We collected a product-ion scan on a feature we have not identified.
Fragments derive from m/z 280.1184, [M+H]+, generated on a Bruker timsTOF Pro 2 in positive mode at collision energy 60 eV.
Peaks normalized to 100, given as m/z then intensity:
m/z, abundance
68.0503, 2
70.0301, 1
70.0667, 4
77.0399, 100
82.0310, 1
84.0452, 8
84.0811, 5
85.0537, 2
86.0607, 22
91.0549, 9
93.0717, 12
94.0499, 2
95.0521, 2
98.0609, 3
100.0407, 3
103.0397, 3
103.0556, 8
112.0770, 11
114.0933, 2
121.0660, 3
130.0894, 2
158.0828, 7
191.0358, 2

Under [M+H]+, neutral M equals 280.1184 - 1.0073 = 279.1111 Da.
Entry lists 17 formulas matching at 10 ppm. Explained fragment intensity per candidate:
C14H17NO5 +1.6 ppm, 97%
C8H18N5O4P +5.3 ppm, 94%
C12H14FN5O2 -7.3 ppm, 98%
Equal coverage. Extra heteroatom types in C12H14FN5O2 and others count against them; C14H17NO5 stands (+1.6 ppm, RDBE 7).
Fragments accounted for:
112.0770 C6H10NO+, loss of C8H8O4
103.0556 C8H7+, loss of C6H11NO5
93.0717 C7H9+, loss of C7H9NO5
91.0549 C7H7+, loss of C7H11NO5
86.0607 C4H8NO+, loss of C10H10O4
84.0452 C4H6NO+, loss of C10H12O4
77.0399 C6H5+, loss of C8H13NO5; phenyl
Verdict: CC(Oc1ccccc1)C(=O)N1CCOC(C(=O)O)C1 (formula C14H17NO5).
